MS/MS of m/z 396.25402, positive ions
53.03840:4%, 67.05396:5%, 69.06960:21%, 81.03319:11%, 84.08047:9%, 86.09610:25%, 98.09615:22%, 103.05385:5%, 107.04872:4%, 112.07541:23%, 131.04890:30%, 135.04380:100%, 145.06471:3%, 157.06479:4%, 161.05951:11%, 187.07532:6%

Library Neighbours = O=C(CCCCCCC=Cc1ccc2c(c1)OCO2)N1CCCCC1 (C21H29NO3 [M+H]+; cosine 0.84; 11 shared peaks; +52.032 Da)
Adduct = [M+H]+
Neutral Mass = 395.2460
Candidate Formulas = C25H33NO3 (+1.8 ppm), C23H35F2NS (+2.3 ppm), C19H35F2NO5 (-4.0 ppm); 19 CHNOPSFCl formulas within 5 ppm
Formula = C25H33NO3
Fragments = 135.04380 C8H7O2+, 131.04890 C9H7O+, 112.07541 C6H10NO+, 98.09615 C6H12N+, 86.09610 C5H12N+
Diagnostic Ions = 84.08047 = tetrahydropyridinium (piperidine type)
Class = Organoheterocyclic compounds / Benzodioxoles
Np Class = Alkaloids > Lysine alkaloids
Smiles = O=C(C=CC=CCCCCCCC=Cc1ccc2c(c1)OCO2)N1CCCCC1
Name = Piperchabamide c
Instrument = Orbitrap ID-X
Collision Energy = NCE 45%
